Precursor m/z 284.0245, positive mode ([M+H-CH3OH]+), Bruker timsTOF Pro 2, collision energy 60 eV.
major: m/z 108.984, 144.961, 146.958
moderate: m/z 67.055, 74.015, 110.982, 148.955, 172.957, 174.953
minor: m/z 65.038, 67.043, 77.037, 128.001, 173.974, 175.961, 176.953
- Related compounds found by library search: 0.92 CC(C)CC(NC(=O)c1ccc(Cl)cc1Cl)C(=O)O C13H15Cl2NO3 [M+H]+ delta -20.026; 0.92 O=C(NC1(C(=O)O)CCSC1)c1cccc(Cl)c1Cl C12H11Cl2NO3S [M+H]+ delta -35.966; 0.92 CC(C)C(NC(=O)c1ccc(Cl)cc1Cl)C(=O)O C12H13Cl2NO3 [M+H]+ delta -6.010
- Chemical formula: C14H15Cl2NO3
- Give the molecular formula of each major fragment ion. 172.957 C7H3Cl2O+, 144.961 C6H3Cl2+, 108.984 C6H2Cl+, 74.015 C6H2+, 67.055 C5H7+
- What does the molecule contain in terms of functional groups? ester; amide; methoxy; benzene ring; aryl chloride
- Write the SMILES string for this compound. COC(=O)CC(NC(=O)c1cccc(Cl)c1Cl)C1CC1
